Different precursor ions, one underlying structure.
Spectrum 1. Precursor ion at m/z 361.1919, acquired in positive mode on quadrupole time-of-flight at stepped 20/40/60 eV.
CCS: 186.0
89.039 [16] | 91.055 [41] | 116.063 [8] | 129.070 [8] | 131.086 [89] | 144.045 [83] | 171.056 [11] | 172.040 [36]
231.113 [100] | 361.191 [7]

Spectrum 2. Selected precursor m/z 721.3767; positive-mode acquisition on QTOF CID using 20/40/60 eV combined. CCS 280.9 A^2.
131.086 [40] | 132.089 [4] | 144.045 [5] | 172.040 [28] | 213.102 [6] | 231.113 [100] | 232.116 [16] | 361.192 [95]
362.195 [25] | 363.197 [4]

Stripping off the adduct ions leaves 360.1846 from 361.1919 as [M+H]+, 360.1847 from 721.3767 as [2M+H]+.
FORMULA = C23H24N2O2
FRAGMENTS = from the [M+H]+ precursor, 231.113 C13H15N2O2+, 172.040 C10H6NO2+, 144.045 C9H6NO+, 131.086 C10H11+, 91.055 C7H7+
SMILES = CCCN(C(=O)c1cc2ccccc2c(=O)[nH]1)C1CCc2ccccc2C1
